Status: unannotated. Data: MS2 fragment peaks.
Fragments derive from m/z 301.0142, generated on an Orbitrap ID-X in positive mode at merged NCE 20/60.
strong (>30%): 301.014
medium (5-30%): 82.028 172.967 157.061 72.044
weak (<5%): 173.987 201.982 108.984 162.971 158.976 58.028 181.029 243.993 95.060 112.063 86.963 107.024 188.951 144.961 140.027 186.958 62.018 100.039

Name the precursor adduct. [M+H]+. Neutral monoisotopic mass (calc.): 300.0068. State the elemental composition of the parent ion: C12H11Cl2N2O3+. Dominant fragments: 157.061 C6H9N2O3+; 108.984 C6H2Cl+. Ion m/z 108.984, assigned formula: C6H2Cl+. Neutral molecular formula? C12H10Cl2N2O3. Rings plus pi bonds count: 8. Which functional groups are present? benzene ring; pyrimidine; aryl chloride. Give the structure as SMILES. Cn1c(Oc2ccc(Cl)c(Cl)c2)cc(=O)n(C)c1=O.
